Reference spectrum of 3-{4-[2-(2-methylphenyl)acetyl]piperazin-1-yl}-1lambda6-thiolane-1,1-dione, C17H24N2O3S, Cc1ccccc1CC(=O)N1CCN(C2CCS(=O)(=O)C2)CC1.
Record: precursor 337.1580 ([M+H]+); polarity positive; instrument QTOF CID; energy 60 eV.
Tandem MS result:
strong (>30%): 105.0704 [C8H9+]
medium (5-30%): 125.1081 [C7H13N2+] 103.0546 [C8H7+] 87.0914 [C4H11N2+] 79.0545 [C6H7+] 77.0387 [C6H5+]
weak (<5%): 162.0590 [C6H12NO2S+] 97.0760 [C5H9N2+]
Ion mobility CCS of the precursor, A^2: 179.4
